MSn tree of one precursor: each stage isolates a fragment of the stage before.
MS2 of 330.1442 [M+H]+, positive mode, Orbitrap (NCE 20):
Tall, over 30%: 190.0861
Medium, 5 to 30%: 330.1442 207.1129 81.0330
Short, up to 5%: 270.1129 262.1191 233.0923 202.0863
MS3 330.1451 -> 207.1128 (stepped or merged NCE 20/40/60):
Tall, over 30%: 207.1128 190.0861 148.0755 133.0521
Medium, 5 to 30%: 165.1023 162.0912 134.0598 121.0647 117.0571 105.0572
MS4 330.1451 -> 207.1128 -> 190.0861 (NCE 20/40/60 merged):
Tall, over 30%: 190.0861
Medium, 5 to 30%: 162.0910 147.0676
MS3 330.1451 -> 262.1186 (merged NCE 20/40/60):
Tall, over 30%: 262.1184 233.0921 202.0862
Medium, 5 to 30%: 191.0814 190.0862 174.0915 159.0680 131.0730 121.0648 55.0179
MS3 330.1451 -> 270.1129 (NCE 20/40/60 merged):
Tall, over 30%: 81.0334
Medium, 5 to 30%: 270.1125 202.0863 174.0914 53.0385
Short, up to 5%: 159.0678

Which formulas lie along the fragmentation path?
C17H20N3O4+ -(C6H5NO2)-> C11H15N2O2+ -(H3N)-> C11H12NO2+
C17H20N3O4+ -(C4H4O)-> C13H16N3O3+
C17H20N3O4+ -(CH4N2O)-> C16H16NO3+
Q: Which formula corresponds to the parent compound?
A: C17H19N3O4
Q: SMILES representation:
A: COc1cccc(N2CC(NC(=O)NCc3ccco3)CC2=O)c1
